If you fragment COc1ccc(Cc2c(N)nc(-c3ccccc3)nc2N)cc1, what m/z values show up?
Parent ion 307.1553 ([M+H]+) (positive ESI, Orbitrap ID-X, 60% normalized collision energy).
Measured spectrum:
# up to 5%
186.090 [C10H10N4+], 263.129 [C16H15N4+], 292.132 [C17H16N4O+]
# 5 to 30%
79.029, 121.075
# over 30%
96.055, 104.049, 121.064 [C8H9O+], 199.097 [C11H11N4+]
